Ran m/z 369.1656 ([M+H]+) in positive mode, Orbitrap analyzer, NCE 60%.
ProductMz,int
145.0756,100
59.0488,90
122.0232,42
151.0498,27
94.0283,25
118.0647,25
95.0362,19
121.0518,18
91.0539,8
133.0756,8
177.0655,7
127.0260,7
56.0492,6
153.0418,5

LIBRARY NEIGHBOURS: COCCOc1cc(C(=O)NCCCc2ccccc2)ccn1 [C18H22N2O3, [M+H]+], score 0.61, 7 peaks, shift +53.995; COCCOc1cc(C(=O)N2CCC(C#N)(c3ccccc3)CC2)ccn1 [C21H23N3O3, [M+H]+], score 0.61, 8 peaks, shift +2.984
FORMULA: C18H20N6O3
FRAGMENTS: 151.0498 C7H7N2O2+; 122.0232 C6H4NO2+; 59.0488 C3H7O+
GROUPS: amide; methoxy; benzene ring; pyridine
SMILES: COCCOc1cc(C(=O)NCc2nnnn2-c2ccc(C)cc2)ccn1
